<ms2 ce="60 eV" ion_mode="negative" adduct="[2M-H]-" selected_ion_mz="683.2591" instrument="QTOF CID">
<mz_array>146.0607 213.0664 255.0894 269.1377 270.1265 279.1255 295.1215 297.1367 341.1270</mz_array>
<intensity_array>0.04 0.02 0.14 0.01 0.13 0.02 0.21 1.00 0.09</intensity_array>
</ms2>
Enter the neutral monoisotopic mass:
342.1328
Q: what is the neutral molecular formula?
C17H18N4O4
Which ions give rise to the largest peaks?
297.1367 C16H17N4O2-; 295.1215 C16H15N4O2-; 270.1265 C15H16N3O2-; 255.0894 C13H11N4O2-; 146.0607 C9H8NO-
Which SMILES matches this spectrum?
CC(C)(C(=O)O)n1cc(NC(=O)c2ccc3c(c2)CCC(=O)N3)cn1
